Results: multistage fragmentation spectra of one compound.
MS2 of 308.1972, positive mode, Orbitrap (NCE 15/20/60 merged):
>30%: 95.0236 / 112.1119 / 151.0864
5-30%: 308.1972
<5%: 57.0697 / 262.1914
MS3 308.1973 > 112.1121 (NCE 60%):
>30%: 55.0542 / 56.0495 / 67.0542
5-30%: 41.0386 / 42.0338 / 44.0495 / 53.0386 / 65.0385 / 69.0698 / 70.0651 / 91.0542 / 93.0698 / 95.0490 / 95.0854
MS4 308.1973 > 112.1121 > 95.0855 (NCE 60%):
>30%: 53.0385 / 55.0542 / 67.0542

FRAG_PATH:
C16H26N3O3+ -(C9H12N2O3)-> C7H14N+ -(H3N)-> C7H11+
Question: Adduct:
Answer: [M+H]+
Question: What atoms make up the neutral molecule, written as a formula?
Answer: C16H25N3O3
Question: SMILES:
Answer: CC(C)(C)n1cc(C(=O)NC2(C(=O)O)CCCCCC2)cn1
